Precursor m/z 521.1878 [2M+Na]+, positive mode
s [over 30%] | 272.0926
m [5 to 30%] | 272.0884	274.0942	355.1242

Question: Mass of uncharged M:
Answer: 249.1001
Question: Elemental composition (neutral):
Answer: C13H15NO4
Question: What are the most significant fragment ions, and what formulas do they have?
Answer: 272.0884 C13H15NNaO4+
Question: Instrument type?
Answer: Bruker timsTOF Pro 2
Question: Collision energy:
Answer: 20 eV
Question: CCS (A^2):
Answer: 220.6
